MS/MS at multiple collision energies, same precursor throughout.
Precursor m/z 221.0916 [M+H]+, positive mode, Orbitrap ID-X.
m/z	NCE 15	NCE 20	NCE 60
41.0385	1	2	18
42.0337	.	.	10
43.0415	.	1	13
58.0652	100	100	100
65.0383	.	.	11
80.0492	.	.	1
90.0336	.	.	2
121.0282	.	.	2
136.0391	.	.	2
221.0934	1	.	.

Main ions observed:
58.0652 C3H8N+, 43.0415 C2H5N+, 41.0385 C3H5+
Empirical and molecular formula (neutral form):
C11H12N2O3
Please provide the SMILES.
O=C(Nc1cccc(C(=O)O)c1)NC1CC1
